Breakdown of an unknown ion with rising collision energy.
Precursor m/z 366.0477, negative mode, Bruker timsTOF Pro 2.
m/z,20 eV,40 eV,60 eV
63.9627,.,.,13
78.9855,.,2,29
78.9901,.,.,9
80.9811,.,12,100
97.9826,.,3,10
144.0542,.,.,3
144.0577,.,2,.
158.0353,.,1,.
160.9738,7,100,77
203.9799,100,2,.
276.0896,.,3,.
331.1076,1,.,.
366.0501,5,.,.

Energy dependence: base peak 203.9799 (C6H6NO3S2-) at low CE -> 80.9811 (C4HS-) at high CE.
Adduct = [M-H]-
Formula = C16H17NO5S2
Smiles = CC(CNC(=O)c1ccc(S(C)(=O)=O)s1)(C(=O)O)c1ccccc1
